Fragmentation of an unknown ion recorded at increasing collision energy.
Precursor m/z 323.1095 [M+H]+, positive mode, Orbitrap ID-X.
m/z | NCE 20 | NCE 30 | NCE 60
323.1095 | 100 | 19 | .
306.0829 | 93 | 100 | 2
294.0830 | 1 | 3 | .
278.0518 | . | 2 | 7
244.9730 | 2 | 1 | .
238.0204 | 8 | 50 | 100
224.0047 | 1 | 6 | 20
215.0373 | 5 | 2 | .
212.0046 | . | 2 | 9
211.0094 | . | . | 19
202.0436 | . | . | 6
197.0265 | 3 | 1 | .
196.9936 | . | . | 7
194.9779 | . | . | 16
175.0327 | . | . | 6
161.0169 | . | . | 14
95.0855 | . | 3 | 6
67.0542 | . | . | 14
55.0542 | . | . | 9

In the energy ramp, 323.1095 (C15H20ClN4S+) starts as the base peak and 238.0204 (C10H9ClN3S+) ends as it.
Fragments: 306.0829 C15H17ClN3S+, 238.0204 C10H9ClN3S+, 224.0047 C9H7ClN3S+, 194.9779 C8H4ClN2S+, 161.0169 C8H5N2S+, 67.0542 C5H7+
Formula: C15H19ClN4S
Smiles: CC(N)C1CCCN(c2ccc(-c3ccc(Cl)s3)nn2)C1
